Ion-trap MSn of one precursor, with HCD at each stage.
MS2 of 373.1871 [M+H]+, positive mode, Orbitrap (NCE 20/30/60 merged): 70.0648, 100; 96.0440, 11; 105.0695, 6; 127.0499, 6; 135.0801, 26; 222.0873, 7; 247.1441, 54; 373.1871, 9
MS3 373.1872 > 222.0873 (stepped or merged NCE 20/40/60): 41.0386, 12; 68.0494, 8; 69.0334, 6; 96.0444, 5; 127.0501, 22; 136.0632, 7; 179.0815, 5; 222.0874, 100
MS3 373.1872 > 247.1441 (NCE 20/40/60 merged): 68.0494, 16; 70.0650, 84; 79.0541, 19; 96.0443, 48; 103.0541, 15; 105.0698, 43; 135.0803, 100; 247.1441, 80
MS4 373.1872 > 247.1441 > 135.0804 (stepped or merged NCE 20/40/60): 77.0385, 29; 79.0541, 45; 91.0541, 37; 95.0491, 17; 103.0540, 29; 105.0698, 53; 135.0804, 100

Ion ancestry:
C19H25N4O4+ -(C9H13NO)-> C10H12N3O3+
C19H25N4O4+ -(C5H6N2O2)-> C14H19N2O2+ -(C5H8N2O)-> C9H11O+
Proposed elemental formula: C19H24N4O4. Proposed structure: COc1ccc(CCNC(=O)N2CCC(Oc3nccnc3OC)C2)cc1.
